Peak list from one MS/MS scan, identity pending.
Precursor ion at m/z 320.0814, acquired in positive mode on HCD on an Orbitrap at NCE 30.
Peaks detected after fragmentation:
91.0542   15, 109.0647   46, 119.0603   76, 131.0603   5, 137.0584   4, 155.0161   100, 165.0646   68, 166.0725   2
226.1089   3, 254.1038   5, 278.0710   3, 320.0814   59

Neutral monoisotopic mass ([M+H]+): 320.0814 - 1.0073 = 319.0741 Da
Entry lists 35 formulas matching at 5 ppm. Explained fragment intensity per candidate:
C13H13N5O3S +0.7 ppm, 100%
C10H14FN5O4S -2.9 ppm, 97%
C8H8F3N9O2 -3.7 ppm, 97%
Scoring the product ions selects C13H13N5O3S (mass error +0.7 ppm, RDBE 10).
My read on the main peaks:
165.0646 C6H7N5O+, loss of C7H7O2S
155.0161 C7H7O2S+, loss of C6H7N5O
91.0542 C7H7+, loss of C6H7N5O3S
Suggested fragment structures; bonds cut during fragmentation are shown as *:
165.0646 *Nc1nc2nc(C)cc(=O)n2[nH]1
155.0161 *S(=O)(=O)c1ccc(C)cc1
91.0542 *c1ccc(C)cc1
Spectrum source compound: Cc1ccc(S(=O)(=O)Nc2nc3nc(C)cc(=O)n3[nH]2)cc1, C13H13N5O3S.
Isomers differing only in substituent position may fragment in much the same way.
